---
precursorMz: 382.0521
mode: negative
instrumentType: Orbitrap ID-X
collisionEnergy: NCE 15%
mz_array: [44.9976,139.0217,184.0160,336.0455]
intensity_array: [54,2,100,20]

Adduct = [M+HCOO]-
Neutral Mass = 337.0539
Precursor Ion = C17H17ClNO5S-
Fragments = 336.0455 C16H15ClNO3S-
Neutral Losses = CH2O2 (formic acid from the adduct) to 336.0455
Formula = C16H16ClNO3S
Rdbe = 9
Groups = amide; ketone; benzene ring; thiophene; aryl chloride
Smiles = CC(=O)c1ccc(CCNC(=O)COc2ccc(Cl)cc2)s1
